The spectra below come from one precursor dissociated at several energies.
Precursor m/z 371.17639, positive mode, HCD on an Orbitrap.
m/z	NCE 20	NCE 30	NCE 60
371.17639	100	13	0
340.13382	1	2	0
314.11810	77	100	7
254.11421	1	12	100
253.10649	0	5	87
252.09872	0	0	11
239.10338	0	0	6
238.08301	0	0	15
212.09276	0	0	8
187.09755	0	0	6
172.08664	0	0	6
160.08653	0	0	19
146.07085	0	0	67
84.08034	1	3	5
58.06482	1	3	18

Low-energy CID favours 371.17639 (C17H23N8S+), whereas high-energy CID favours 254.11421 (C12H12N7+).
{"adduct": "[M+H]+", "formula": "C17H22N8S", "smiles": "CCSc1nc2ncc(-c3ccnc(N4CCN(C)CC4)n3)c(C)n2n1"}
